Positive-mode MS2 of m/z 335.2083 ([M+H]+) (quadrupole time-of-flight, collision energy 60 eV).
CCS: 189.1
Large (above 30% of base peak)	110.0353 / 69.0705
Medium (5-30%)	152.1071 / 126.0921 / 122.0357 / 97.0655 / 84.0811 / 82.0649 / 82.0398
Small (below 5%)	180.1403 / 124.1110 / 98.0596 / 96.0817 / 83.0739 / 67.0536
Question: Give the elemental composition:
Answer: C17H26N4O3
Question: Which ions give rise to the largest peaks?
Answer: 110.0353 C4H4N3O+, 97.0655 C6H9O+, 69.0705 C5H9+
Question: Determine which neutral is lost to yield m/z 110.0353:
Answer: C13H23NO2
Question: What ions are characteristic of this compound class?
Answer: 84.0811 = tetrahydropyridinium (piperidine type)
Question: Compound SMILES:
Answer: CCOC(=O)c1ncn(C2CCN(C(=O)C3(C)CCC3)CC2)c1N
